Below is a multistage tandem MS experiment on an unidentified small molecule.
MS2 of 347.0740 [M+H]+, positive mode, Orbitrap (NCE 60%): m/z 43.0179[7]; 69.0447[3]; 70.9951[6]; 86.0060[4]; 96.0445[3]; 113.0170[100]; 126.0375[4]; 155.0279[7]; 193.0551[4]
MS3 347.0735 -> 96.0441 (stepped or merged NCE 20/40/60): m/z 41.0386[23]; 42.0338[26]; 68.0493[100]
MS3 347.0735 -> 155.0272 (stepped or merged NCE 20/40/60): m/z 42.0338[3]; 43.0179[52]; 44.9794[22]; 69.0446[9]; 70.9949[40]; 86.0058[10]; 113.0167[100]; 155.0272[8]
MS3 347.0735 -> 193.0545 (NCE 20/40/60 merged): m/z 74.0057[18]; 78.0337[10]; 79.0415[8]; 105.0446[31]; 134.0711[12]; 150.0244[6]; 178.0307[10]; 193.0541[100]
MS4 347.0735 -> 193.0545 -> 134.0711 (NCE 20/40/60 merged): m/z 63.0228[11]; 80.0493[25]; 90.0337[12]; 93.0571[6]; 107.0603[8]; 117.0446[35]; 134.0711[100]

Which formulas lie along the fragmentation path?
C14H15N6OS2+ -(C8H8N4S)-> C6H7N2OS+
C14H15N6OS2+ -(C6H6N2OS)-> C8H9N4S+ -(CHNS)-> C7H8N3+
Q: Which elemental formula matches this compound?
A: C14H14N6OS2
Q: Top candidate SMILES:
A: CC(=O)Nc1nc(CSc2nnc(-c3ccncc3)n2C)cs1
